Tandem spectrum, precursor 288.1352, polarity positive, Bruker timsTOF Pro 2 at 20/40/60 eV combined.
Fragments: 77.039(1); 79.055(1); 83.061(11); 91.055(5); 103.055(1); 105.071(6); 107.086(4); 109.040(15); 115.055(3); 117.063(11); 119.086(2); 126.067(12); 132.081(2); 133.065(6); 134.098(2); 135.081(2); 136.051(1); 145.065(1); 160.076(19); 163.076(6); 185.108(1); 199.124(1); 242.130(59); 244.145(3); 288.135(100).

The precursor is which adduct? [M+H]+. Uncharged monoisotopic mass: 287.1270. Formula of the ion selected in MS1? C15H18N3O3+. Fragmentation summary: 242.130 C14H16N3O+, 160.076 C10H10NO+, 109.040 C5H5N2O+. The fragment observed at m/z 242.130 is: C14H16N3O+. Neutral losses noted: CH2O2 (formic acid (or H2O + CO)) to 242.130. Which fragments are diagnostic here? 91.055 = benzyl/tropylium. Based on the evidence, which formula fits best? C15H17N3O3. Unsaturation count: 9. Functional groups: carboxylic acid, amide, benzene ring, pyrazole. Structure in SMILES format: Cc1cccc(C(NC(=O)c2ccnn2C)C(=O)O)c1C. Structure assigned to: 2-(2,3-dimethylphenyl)-2-[(1-methyl-1H-pyrazol-5-yl)formamido]acetic acid.
